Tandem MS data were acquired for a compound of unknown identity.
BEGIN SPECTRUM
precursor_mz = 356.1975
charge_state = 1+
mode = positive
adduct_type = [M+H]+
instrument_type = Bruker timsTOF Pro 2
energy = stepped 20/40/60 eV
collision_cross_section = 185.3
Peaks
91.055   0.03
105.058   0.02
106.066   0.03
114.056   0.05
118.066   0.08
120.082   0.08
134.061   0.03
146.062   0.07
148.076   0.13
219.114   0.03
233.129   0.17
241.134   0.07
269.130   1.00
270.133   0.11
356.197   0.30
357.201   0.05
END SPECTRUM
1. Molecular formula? C20H25N3O3
2. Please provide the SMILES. Cc1c(NCc2noc3c2CCCC3)cccc1C(=O)N1CCOCC1
